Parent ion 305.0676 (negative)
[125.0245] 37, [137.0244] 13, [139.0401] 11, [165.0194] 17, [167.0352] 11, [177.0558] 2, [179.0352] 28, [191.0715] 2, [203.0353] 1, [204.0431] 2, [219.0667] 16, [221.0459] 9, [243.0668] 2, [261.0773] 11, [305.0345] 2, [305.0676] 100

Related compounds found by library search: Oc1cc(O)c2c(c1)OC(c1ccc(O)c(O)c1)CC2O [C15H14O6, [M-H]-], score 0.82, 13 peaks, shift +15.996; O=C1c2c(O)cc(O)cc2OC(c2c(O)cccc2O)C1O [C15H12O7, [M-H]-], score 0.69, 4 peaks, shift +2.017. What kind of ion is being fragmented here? [M-H]-. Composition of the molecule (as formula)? C15H14O7. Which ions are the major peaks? 219.0667 C12H11O4-, 179.0352 C9H7O4-, 165.0194 C8H5O4-, 137.0244 C7H5O3-, 125.0245 C6H5O3-. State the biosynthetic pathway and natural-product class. Shikimates and Phenylpropanoids > Flavonoids > Flavan-3-ols. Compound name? (+)-Gallocatechin. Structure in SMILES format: c1(O)cc(O)c2c(c1)OC(c1cc(O)c(O)c(O)c1)C(O)C2. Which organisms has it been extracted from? Camellia sinensis, Vitis vinifera, among others. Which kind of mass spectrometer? Orbitrap ID-X. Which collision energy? NCE 20%.
